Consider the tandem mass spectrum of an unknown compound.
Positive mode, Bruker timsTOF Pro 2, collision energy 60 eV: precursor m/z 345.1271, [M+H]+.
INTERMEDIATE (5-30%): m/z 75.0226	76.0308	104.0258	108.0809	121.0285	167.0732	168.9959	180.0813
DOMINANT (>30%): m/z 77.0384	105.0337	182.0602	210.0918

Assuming [M+H]+, what neutral mass results? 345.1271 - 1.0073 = 344.1198 Da.
Considering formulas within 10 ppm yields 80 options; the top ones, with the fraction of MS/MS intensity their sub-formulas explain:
C16H14F2N6O +0.3 ppm, 93%
C8H16ClF3N10 -0.5 ppm, 85%
C18H20N2O3S +1.0 ppm, 100%
C18H18ClFN4 -1.7 ppm, 89%
A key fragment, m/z 168.9959, matches C7H5O3S+ derived from C18H20N2O3S and has no counterpart in C16H14F2N6O.
Since C18H20N2O3S explains more fragment intensity than any rival, it was chosen (+1.0 ppm, RDBE 10).
Diagnostic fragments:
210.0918 C14H12NO+, loss of C4H9NO2S
168.9959 C7H5O3S+, loss of C11H16N2
105.0337 C7H5O+, loss of C11H16N2O2S; benzoyl
104.0258 C7H4O+, loss of C11H17N2O2S
77.0384 C6H5+, loss of C12H16N2O3S; phenyl
76.0308 C6H4+, loss of C12H17N2O3S
75.0226 C6H3+, loss of C12H18N2O3S
Identity: N,N-dimethyl-3-(1,2,3,4-tetrahydroquinoline-1-carbonyl)benzene-1-sulfonamide, C18H20N2O3S, structure c1(C(=O)N2CCCc3ccccc32)cccc(S(=O)(=O)N(C)C)c1.
